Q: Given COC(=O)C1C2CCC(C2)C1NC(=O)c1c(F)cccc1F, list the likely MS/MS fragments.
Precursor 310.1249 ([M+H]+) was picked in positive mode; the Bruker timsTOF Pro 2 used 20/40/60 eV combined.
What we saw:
278.100:99[C15H14F2NO2+] 158.042:4[C7H6F2NO+] 141.016:24[C7H3F2O+] 121.066:100 113.020:5[C6H3F2+] 93.071:5 93.034:39[C6H5O+] 91.055:4
Ion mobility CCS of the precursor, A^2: 163.3
